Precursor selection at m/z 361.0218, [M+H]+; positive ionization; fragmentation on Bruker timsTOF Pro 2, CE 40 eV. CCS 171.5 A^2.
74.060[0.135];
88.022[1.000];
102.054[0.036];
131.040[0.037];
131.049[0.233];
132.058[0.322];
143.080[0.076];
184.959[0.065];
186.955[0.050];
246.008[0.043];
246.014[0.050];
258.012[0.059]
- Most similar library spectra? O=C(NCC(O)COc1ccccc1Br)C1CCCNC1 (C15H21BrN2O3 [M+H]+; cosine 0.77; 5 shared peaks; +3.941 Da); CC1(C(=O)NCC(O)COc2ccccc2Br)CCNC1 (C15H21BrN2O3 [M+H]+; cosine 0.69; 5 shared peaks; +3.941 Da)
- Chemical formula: C13H17BrN2O3S
- Major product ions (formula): 132.058 C9H8O+; 131.049 C9H7O+; 88.022 C3H6NS+
- Inferred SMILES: S1CNC(C(=O)NCC(O)COc2ccccc2Br)C1
- What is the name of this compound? N-[3-(2-bromophenoxy)-2-hydroxypropyl]-1,3-thiazolidine-4-carboxamide
